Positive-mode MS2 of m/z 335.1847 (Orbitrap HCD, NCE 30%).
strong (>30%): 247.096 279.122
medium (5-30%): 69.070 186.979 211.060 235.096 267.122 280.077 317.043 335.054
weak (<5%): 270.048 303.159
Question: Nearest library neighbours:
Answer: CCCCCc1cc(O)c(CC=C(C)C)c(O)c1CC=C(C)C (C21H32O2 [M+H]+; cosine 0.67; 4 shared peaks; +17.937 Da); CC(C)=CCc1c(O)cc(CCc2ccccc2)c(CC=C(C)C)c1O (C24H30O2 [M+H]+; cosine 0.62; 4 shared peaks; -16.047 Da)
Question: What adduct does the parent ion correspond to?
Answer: [M+H]+
Question: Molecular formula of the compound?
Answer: C19H26O5
Question: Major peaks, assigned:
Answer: 279.122 C15H19O5+; 247.096 C14H15O4+; 211.060 C10H11O5+
Question: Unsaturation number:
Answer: 7
Question: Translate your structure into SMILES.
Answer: COC(=O)c1c2c(c(OC)c3c1CCC(C)(C)O3)OC(C)(C)CC2
